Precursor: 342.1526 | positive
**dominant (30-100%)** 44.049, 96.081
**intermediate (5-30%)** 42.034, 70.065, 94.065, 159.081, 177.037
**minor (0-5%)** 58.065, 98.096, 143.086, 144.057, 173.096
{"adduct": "[M+H]+", "formula": "C20H23NO2S", "precursor_ion": "C20H24NO2S+", "fragments": "96.081 C6H10N+, 70.065 C4H8N+, 44.049 C2H6N+", "rdbe": "10", "smiles": "COc1ccc2c(c1)C(C1CCN(C)CC1)Oc1ccccc1S2", "instrument": "Orbitrap ID-X", "collision_energy": "60% (normalized)"}
